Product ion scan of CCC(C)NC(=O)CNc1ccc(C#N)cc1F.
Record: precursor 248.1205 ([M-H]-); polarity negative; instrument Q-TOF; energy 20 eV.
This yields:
       No.    peak_mz  Intensity        Ion
         1   120.0254        100    C7H3FN-
         2   175.0302         54
         3   228.1154         74 C13H14N3O-
CCS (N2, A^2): 177.4
